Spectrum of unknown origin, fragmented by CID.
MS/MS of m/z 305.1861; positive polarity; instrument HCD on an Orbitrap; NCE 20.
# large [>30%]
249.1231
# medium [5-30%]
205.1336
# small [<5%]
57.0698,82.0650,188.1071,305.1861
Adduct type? [M+H]+. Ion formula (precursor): C17H25N2O3+. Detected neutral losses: C4H8 (butene) to 249.1231, C5H8O2 (a Boc group, as isobutene + CO2) to 205.1336. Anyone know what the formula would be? C17H24N2O3. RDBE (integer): 7. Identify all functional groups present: methoxy; aniline nitrogen; carbamate; benzene ring; piperazine; pyrrolidine. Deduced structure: COc1cccc(N2CC3CC2CN3C(=O)OC(C)(C)C)c1.
